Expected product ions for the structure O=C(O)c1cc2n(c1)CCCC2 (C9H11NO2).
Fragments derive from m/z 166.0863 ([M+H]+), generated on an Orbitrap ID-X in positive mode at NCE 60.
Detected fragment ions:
<mz_values>53.0383 55.0540 67.0539 79.0539 80.0491 93.0570 94.0648 95.0488 105.0695 106.0284 120.0804 122.0961 148.0754</mz_values>
<intensity_values>11 7 5 10 100 6 20 7 3 13 14 8 11</intensity_values>
<ion>"C4H5+" "C4H7+" "" "" "C5H6N+" "C6H7N+" "C6H8N+" "" "C8H9+" "C6H4NO+" "C8H10N+" "C8H12N+" "C9H10NO+"</ion>
